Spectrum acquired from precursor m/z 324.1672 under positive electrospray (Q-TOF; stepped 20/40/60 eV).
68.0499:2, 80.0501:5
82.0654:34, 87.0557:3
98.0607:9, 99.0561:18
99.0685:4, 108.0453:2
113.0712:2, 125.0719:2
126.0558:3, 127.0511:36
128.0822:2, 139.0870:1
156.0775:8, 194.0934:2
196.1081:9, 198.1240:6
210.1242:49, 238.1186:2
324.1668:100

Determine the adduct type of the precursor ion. [M+H]+. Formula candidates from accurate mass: C14H21N5O4 (+1.8 ppm), C13H25NO8 (+5.9 ppm), C12H20F3N5O2 (+9.3 ppm); 25 CHNOPSFCl formulas within 10 ppm. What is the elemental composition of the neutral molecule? C14H21N5O4. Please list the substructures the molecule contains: amide, imide, alcohol, tertiary amine, urea, pyrrolidine, pyrazole. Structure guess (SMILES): CCn1cc(OC2CN(CC(=O)N3CCNC3=O)CC2O)cn1. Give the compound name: 1-{2-[(3R,4R)-3-[(1-ethyl-1H-pyrazol-4-yl)oxy]-4-hydroxypyrrolidin-1-yl]acetyl}imidazolidin-2-one.
